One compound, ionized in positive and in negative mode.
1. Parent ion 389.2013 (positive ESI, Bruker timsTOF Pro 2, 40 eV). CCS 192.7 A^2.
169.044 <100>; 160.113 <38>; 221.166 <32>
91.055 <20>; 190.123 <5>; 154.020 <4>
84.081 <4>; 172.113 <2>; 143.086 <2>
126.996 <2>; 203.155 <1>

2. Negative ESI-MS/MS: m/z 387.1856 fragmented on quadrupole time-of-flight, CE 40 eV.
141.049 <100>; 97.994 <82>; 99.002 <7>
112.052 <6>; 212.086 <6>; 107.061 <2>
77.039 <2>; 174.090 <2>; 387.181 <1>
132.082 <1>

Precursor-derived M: 388.1940 from 389.2013 as [M+H]+; 388.1929 from 387.1856 as [M-H]-.
Q: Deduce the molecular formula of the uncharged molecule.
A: C20H28N4O2S
Q: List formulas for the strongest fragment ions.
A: from the [M-H]- precursor, 212.086 C9H14N3OS-; 141.049 C6H9N2S-; 99.002 C3H3N2S-; 97.994 C3H2N2S-
Q: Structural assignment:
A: CC(C)c1cnc(NC(=O)N(C)CC2(O)CCN(Cc3ccccc3)C2)s1
